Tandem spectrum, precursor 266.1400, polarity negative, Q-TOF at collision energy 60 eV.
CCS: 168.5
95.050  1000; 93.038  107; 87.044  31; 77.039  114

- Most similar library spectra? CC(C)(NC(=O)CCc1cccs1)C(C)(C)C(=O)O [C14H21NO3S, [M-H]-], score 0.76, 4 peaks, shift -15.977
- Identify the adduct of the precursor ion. [M-H]-
- Formula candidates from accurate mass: C14H21NO4 (+0.8 ppm), C12H23F2NOS (+1.6 ppm), C15H17N5 (-4.2 ppm), C12H26FNS2 (-6.7 ppm); 12 CHNOPSFCl formulas within 10 ppm
- Formula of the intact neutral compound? C14H21NO4
- Propose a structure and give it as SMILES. O=C(O)C(C)(C)C(C)(C)NC(=O)c1ccc(CC)o1
